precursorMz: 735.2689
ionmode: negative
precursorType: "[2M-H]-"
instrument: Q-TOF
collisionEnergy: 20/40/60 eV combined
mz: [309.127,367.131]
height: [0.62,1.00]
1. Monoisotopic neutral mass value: 368.1372
2. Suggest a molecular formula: C20H20N2O5
3. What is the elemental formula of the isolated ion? C40H39N4O10-
